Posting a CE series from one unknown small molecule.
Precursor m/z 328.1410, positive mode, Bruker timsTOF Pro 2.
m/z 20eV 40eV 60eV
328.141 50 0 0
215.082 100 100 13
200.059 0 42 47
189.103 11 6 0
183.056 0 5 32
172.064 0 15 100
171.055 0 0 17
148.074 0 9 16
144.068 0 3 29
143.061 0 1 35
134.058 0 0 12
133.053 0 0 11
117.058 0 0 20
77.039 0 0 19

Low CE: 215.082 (C12H11N2O2+) most intense. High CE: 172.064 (C8H6N5+) most intense.
1. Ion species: [M+H]+
2. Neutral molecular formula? C16H17N5O3
3. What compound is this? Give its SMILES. COc1ccccc1-n1ncc(C(=O)N(C)Cc2ncon2)c1C
